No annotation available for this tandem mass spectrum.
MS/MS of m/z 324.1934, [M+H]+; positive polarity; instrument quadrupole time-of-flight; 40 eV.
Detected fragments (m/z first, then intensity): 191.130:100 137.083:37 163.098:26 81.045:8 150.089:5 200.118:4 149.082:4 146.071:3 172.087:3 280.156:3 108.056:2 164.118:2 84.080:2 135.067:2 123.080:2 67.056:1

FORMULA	C17H21N7
SMILES	CNc1cc(N2CCCC2CNc2cc(C#N)cc(C)n2)ncn1
